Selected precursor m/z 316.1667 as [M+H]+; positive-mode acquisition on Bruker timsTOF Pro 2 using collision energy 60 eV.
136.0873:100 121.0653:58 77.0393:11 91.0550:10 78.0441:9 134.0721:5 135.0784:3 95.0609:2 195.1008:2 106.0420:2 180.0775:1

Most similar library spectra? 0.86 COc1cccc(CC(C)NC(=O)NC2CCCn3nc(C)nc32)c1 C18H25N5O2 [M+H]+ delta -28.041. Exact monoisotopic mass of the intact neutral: 315.1583. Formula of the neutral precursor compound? C17H21N3O3. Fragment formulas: 136.0873 C7H10N3+, 121.0653 C8H9O+, 77.0393 C6H5+. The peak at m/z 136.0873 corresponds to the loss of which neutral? C10H12O3. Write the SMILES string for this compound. COC(=O)C1CCc2nnc(CCc3ccc(OC)cc3)n2C1.
